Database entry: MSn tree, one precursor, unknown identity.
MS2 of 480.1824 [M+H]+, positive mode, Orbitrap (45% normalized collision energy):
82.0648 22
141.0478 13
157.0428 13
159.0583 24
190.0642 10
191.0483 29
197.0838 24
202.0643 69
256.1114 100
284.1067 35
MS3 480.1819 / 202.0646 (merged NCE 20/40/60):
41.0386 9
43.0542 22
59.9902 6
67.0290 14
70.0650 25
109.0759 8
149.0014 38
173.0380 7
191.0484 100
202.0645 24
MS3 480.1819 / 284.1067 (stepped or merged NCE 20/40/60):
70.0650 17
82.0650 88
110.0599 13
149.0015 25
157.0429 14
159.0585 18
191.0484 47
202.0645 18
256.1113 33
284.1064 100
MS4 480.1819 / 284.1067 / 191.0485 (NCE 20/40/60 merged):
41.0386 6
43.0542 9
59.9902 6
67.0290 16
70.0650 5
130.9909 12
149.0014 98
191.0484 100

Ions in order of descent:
C22H31ClN5O3S+, minus C15H19ClN2O gives C7H12N3O2S+
Formula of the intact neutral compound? C22H30ClN5O3S. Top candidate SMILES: CC(C)n1cnc(S(=O)(=O)N2CCC(C(=O)N3CCN(c4cccc(Cl)c4)CC3)CC2)c1. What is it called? 1-(3-CHLOROPHENYL)-4-(1-{[1-(PROPAN-2-YL)-1H-IMIDAZOL-4-YL]SULFONYL}PIPERIDINE-4-CARBONYL)PIPERAZINE.
